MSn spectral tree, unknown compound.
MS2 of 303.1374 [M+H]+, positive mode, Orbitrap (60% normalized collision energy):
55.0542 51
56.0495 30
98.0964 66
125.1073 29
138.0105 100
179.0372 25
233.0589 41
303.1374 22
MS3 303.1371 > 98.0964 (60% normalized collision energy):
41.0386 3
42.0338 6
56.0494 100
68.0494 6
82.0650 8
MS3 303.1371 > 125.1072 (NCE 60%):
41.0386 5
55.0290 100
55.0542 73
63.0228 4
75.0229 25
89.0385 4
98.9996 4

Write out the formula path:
C16H20ClN4+ -(C10H8ClN3)-> C6H12N+
Formula: C16H19ClN4
Smiles: c1(C)nnc(-c2cccc(Cl)c2)nc1N1CCC(C)CC1
